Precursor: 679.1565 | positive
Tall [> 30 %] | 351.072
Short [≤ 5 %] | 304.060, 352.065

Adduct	[2M+Na]+
Formula	C15H12F4N2O2
Instrument	Bruker timsTOF Pro 2
Collision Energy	20 eV
Ccs	243.6
